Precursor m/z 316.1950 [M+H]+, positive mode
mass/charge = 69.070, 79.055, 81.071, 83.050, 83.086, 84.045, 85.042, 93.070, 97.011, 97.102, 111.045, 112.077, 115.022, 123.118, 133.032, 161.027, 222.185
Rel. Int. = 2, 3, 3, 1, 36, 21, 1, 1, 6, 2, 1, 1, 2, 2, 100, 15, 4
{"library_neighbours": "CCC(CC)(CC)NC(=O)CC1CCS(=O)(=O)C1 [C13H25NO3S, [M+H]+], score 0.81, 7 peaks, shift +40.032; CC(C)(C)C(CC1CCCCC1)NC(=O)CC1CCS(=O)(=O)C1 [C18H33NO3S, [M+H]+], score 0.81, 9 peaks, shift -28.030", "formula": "C16H29NO3S", "groups": "amide; sulfone", "smiles": "CC1(C)CC(NC(=O)CC2CCS(=O)(=O)C2)CC(C)(C)C1", "name": "2-(1,1-dioxo-1lambda6-thiolan-3-yl)-N-(3,3,5,5-tetramethylcyclohexyl)acetamide", "instrument": "Bruker timsTOF Pro 2", "collision_energy": "60 eV"}
